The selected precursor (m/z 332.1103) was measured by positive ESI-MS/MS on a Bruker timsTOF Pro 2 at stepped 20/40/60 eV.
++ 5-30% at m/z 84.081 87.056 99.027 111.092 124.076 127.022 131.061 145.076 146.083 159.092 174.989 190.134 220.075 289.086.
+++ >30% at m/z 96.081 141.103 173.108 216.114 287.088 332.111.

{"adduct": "[M+H]+", "neutral_losses": "CH3NO (formamide (or NH3 + CO)) to 287.088", "formula": "C13H21N3O3S2", "groups": "amide; tertiary amine; sulfonamide; piperidine; thiophene", "smiles": "CCc1ccc(S(=O)(=O)NC2CCN(CC(N)=O)CC2)s1"}
